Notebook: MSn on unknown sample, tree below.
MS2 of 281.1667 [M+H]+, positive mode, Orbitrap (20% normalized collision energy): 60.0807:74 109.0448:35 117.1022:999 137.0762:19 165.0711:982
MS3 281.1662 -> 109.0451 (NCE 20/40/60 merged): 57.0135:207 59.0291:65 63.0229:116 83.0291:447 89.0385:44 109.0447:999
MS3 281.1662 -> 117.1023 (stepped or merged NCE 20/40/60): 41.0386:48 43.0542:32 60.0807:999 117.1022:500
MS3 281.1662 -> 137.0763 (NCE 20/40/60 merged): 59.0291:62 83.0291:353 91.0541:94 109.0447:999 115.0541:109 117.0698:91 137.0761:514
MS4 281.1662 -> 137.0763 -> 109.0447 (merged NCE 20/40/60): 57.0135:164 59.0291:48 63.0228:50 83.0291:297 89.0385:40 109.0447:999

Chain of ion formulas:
C15H22FN2O2+ -(C8H16N2O2)-> C7H6F+
C15H22FN2O2+ -(C10H9FO)-> C5H13N2O+
C15H22FN2O2+ -(C6H12N2O2)-> C9H10F+ -(C2H4)-> C7H6F+
1. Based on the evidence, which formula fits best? C15H21FN2O2
2. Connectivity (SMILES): CC(C)NC(=O)CNC1CCCOc2ccc(F)cc21
